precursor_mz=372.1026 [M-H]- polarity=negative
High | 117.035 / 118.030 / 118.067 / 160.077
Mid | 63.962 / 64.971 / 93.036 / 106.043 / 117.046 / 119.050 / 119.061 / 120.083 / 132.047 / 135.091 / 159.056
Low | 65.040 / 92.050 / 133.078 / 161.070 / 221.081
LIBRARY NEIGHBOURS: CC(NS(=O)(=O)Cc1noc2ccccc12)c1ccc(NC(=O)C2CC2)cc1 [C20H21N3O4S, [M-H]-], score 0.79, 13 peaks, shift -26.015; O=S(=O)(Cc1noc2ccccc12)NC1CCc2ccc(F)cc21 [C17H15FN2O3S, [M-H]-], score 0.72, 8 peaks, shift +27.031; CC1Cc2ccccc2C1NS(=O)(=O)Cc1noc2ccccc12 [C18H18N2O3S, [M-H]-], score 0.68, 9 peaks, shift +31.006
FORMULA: C18H19N3O4S
FRAGMENTS: 160.077 C10H10NO-; 159.056 C9H7N2O-; 120.083 C8H10N-; 119.050 C8H7O-; 118.067 C8H8N-; 118.030 C7H4NO-; 117.035 C8H5O-; 63.962 O2S-
SMILES: CC(=O)Nc1cccc(C(C)NS(=O)(=O)Cc2noc3ccccc23)c1
INSTRUMENT: Bruker timsTOF Pro 2
COLLISION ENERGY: 60 eV
CCS: 183.8
